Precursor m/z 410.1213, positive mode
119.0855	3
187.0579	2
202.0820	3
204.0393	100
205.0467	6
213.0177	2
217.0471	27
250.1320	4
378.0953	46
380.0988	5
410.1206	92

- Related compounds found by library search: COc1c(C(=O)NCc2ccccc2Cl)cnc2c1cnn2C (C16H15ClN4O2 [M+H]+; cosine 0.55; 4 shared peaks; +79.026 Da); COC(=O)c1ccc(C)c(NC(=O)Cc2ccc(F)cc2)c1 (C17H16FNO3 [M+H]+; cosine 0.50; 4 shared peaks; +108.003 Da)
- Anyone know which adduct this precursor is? [M+Na]+
- Exact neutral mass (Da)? 387.1318
- Formulas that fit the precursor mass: C20H21NO7 (+0.7 ppm), C12H19FN9O3P (-3.0 ppm), C14H25F3N3O2PS (-9.4 ppm); 114 CHNOPSFCl formulas within 10 ppm
- Formula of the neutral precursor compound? C20H21NO7
- Annotated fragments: 378.0953 C19H17NNaO6+; 217.0471 C10H10NaO4+; 205.0467 C9H10NaO4+; 204.0393 C9H9NaO4+
- Losses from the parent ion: CH4O (methanol) to 378.0953
- Best-matching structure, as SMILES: COC(=O)c1ccc(OC)cc1OCC(=O)Nc1ccc2c(c1)OCCCO2
- Instrument: Bruker timsTOF Pro 2
- Collision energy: 40 eV
- CCS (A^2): 200.7
